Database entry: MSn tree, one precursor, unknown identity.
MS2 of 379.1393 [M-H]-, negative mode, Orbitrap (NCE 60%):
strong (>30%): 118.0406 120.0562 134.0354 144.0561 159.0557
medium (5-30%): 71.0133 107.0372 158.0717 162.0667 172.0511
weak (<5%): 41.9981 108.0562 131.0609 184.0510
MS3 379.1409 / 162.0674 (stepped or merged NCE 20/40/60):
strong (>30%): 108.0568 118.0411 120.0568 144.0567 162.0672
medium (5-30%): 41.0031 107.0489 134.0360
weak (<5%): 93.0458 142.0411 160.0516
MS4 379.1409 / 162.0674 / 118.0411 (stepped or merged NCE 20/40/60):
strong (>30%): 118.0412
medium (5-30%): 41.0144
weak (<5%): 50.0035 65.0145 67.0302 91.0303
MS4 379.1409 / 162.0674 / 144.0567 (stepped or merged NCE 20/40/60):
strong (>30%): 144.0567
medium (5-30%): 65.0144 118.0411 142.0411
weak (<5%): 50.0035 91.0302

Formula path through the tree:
C20H19N4O4-, minus C12H11NO3 gives C8H8N3O-, minus C2H4O gives C6H4N3-
C20H19N4O4-, minus C12H11NO3 gives C8H8N3O-, minus H2O gives C8H6N3-
formula	C20H20N4O4
smiles	N1(c2ccccc2OC)CC(C(=O)N2CCC(=O)Nc3ccncc32)CC1=O
